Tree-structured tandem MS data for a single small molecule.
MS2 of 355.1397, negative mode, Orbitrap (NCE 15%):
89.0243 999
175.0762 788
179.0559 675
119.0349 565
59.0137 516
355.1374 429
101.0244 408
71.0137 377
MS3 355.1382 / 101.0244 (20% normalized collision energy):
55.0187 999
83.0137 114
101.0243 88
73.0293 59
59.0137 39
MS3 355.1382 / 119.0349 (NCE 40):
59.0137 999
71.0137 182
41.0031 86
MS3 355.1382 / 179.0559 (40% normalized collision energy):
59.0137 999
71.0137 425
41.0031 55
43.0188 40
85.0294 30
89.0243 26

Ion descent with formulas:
C17H23O8-, minus C13H18O5 gives C4H5O3-
C17H23O8-, minus C13H16O4 gives C4H7O4-
C17H23O8-, minus C11H12O2 gives C6H11O6-
adduct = [M-H]-
formula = C17H24O8
smiles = O=C(O)CC(CCc1ccccc1)OC1OC(CO)C(O)C(O)C1O
main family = Lamiaceae
